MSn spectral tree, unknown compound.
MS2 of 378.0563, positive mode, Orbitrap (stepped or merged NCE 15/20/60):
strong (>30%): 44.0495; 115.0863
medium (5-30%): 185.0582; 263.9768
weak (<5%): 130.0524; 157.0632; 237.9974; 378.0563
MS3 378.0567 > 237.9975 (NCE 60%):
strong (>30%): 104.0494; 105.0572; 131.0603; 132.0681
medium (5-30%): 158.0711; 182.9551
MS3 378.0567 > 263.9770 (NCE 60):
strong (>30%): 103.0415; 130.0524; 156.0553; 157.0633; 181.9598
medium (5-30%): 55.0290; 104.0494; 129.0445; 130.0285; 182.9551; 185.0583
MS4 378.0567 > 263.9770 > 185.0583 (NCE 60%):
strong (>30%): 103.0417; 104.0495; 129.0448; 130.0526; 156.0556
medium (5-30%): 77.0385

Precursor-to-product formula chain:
C15H17BrN5O2+ -(C6H8N2O2)-> C9H9BrN3+
C15H17BrN5O2+ -(C5H10N2O)-> C10H7BrN3O+ -(Br)-> C10H7N3O+
Adduct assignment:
[M+H]+
Predicted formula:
C15H16BrN5O2
Canonical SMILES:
CN1CCC(NC(=O)Nc2cnn(-c3ccccc3Br)c2)C1=O
